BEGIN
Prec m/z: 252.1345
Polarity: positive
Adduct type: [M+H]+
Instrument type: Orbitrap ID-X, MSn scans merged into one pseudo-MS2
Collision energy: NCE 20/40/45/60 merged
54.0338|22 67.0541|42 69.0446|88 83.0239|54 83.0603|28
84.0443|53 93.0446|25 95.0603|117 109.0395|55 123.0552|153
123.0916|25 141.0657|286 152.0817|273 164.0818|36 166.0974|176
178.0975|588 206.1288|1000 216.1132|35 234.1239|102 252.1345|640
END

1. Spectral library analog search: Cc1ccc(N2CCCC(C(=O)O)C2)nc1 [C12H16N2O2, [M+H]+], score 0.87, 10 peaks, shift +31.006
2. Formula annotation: C12H17N3O3
3. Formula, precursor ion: C12H18N3O3+
4. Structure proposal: COc1cc(C)nc(N2CCCC(C(=O)O)C2)n1
5. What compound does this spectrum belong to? 1-(4-methoxy-6-methylpyrimidin-2-yl)piperidine-3-carboxylic acid
